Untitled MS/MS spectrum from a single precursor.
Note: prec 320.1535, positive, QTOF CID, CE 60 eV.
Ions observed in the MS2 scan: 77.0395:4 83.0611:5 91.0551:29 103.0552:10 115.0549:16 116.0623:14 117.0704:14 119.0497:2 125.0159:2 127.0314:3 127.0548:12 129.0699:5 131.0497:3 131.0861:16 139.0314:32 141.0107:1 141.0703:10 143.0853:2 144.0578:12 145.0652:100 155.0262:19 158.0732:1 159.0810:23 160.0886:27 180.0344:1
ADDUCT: [M+H]+
PRECURSOR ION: C17H23ClN3O+
FRAGMENTS: 145.0652 C10H9O+, 139.0314 C8H8Cl+, 91.0551 C7H7+
DIAGNOSTIC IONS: 91.0551 = benzyl/tropylium
FORMULA: C17H22ClN3O
SMILES: Cc1cc(Cl)c2c(c1)C(NCCn1cc(C)cn1)CCCO2
